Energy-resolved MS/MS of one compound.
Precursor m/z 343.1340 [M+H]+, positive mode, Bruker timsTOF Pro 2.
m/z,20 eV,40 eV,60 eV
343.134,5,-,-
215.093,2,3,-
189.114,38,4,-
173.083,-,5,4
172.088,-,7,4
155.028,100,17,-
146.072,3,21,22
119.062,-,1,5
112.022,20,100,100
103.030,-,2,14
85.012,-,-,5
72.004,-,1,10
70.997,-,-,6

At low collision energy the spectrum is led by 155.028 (C6H7N2OS+); at high energy, 112.022 (C5H6NS+) takes over.
formula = C16H18N6OS
smiles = C(#N)c1ccnc(N2CCN(C(=O)NCc3nc(C)cs3)CC2)c1
